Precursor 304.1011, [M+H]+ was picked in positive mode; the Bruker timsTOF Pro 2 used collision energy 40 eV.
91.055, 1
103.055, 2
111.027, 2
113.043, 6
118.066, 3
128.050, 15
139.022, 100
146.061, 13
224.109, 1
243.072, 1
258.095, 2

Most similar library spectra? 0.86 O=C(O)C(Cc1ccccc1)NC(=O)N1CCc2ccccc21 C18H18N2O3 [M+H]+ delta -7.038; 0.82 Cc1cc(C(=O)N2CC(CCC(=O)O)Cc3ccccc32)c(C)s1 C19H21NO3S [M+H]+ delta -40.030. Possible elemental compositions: C9H23ClN3O2PS (+0.4 ppm), C6H13ClF3N9 (+1.2 ppm), C16H17NO3S (+3.0 ppm), C11H24Cl2NO2P (+5.5 ppm), C17H10FN5 (+5.9 ppm); 45 CHNOPSFCl formulas within 10 ppm. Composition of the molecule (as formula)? C16H17NO3S. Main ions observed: 146.061 C9H8NO+, 139.022 C7H7OS+, 128.050 C9H6N+, 118.066 C8H8N+, 113.043 C6H9S+. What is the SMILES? Cc1cc(C(=O)Nc2cccc(C(C)C(=O)O)c2)sc1C. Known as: 2-[3-(4,5-dimethylthiophene-2-amido)phenyl]propanoic acid.
